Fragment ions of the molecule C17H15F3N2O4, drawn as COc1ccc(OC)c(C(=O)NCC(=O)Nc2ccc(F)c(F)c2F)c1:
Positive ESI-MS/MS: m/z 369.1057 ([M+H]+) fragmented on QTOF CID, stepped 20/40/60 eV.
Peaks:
big peaks | 165.055
mid-size peaks | 222.077, 122.037, 107.050, 77.039
small peaks | 150.033, 150.030, 122.033, 109.067, 109.064, 107.013, 94.042, 92.025
